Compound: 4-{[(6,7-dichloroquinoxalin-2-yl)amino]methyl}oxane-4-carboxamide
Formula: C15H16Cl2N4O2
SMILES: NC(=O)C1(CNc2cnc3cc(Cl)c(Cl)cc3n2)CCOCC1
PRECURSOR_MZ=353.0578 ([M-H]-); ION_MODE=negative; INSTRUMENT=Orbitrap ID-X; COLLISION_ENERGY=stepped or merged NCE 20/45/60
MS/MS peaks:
> 41.998 [0.249] CNO-
> 98.061 [0.068] C5H8NO-
> 108.045 [0.028] C6H6NO-
> 110.061 [0.044] C6H8NO-
> 126.056 [0.068] C6H8NO2-
> 128.071 [0.376] C6H10NO2-
> 184.968 [0.022]
> 211.978 [0.080] C8H4Cl2N3-
> 224.986 [0.071]
> 335.047 [0.023] C15H13Cl2N4O-
> 353.058 [1.000] C15H15Cl2N4O2-
